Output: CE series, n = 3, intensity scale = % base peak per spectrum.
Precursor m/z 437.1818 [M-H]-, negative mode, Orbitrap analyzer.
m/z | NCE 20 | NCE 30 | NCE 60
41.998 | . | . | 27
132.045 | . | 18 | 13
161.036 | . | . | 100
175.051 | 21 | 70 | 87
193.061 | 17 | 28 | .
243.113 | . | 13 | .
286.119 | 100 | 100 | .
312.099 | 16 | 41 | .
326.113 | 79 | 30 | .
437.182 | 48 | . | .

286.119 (C15H16N3O3-) rules the low-energy spectrum, and 161.036 (C8H5N2O2-) rules the high-energy one.
- Peak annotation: 326.113 C17H16N3O4-; 312.099 C16H14N3O4-; 286.119 C15H16N3O3-; 175.051 C9H7N2O2-; 161.036 C8H5N2O2-; 132.045 C8H6NO-; 41.998 CNO-
- Predicted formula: C23H26N4O5
- Best-matching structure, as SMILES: N(C(=O)Cn1c(=O)n(CCC(=O)NCc2ccco2)c(=O)c2ccccc21)C1CCCC1
